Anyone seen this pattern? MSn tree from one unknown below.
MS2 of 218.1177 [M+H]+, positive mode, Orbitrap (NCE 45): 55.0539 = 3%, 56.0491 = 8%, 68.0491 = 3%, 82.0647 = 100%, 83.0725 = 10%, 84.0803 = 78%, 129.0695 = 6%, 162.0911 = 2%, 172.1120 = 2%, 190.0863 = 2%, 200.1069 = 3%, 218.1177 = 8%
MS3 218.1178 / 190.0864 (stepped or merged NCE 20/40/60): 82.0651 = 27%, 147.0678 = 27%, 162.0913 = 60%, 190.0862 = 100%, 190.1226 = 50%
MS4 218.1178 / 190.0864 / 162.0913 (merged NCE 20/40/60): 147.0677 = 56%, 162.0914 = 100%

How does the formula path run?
C13H16NO2+, minus C2H4 gives C11H12NO2+, minus CO gives C10H12NO+
Formula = C13H15NO2
Class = Organoheterocyclic compounds / Indolizidines
Np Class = Alkaloids > Lysine alkaloids > Quinolizidine alkaloids
Smiles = C12CCCCN1C1C=CC3=CC(=O)OC32C1
